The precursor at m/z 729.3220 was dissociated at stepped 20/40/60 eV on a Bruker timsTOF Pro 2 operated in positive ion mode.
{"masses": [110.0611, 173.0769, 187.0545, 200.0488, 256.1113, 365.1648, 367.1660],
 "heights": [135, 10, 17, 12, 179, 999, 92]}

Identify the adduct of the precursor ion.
[2M+H]+
What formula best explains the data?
C17H24N4O3S
Structural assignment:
C1CC(Oc2ccc(C)nc2)CN1S(=O)(=O)c1cn(CC(C)C)cn1
